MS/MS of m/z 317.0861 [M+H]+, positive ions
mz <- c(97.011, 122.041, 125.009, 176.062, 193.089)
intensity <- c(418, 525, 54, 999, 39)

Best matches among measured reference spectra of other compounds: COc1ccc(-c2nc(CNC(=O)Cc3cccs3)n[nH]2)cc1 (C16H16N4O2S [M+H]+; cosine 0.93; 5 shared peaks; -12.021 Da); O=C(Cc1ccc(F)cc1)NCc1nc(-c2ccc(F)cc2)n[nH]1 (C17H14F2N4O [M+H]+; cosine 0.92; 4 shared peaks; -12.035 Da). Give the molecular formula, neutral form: C15H13FN4OS. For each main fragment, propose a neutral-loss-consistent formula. 193.089 C9H10FN4+, 176.062 C9H7FN3+, 97.011 C5H5S+. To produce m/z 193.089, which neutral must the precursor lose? C6H4OS. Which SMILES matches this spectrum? O=C(Cc1cccs1)NCc1nc(-c2ccc(F)cc2)n[nH]1. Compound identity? N-{[3-(4-fluorophenyl)-1H-1,2,4-triazol-5-yl]methyl}-2-(thiophen-2-yl)acetamide. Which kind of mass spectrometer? Bruker timsTOF Pro 2. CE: 40 eV. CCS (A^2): 174.3.
